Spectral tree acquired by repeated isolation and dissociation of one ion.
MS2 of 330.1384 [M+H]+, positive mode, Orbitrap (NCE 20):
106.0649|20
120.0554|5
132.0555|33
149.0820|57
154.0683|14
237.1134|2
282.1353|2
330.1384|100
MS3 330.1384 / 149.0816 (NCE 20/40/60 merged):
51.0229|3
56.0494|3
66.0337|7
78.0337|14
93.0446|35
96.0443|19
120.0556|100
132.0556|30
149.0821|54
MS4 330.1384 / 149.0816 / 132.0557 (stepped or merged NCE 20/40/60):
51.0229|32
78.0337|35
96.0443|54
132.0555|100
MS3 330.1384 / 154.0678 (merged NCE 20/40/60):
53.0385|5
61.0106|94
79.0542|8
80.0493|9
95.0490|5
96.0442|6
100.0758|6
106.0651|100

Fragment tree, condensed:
C16H20N5OS+, minus C9H11NOS gives C7H9N4+, minus H3N gives C7H6N3+
C16H20N5OS+, minus C8H8N4O gives C8H12NS+
FORMULA: C16H19N5OS
NAME: 4-(methylsulfanyl)-2-(1H-pyrrol-1-yl)-N-([1,2,4]triazolo[4,3-a]pyridin-3-ylmethyl)butanamide
SMILES: CSCCC(C(=O)NCc1nnc2ccccn12)n1cccc1
